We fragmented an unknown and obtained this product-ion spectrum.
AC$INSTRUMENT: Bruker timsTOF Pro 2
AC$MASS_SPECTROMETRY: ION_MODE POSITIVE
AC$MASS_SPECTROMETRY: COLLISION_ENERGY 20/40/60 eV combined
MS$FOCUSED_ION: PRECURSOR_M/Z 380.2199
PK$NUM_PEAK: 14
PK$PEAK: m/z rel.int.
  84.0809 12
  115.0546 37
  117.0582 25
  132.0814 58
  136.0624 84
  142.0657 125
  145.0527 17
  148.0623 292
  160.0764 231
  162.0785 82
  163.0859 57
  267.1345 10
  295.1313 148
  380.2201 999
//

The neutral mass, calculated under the [M+H]+ assumption, is 380.2199 - 1.0073 = 379.2126 Da.
Of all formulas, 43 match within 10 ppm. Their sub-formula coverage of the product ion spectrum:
C20H25N7O +1.5 ppm, 90%
C17H26FN7O2 -1.5 ppm, 78%
C18H30N5O2P -2.9 ppm, 80%
C19H30ClN5O -3.3 ppm, 78%
C17H29N7OS -7.4 ppm, 78%
Best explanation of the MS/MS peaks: C20H25N7O (+1.5 ppm, RDBE 12).
Candidate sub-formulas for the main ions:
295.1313 C15H15N6O+, loss of piperidine (C5H11N)
160.0764 C10H10NO+, loss of C10H16N6
148.0623 C6H6N5+, loss of C14H20N2O
142.0657 C10H8N+, loss of C10H18N6O
136.0624 C5H6N5+, loss of C15H20N2O; protonated adenine
The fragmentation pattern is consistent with C(c1cccc(NC(=O)C(C)n2cnc3c(N)ncnc32)c1)N1CCCCC1, formula C20H25N7O.
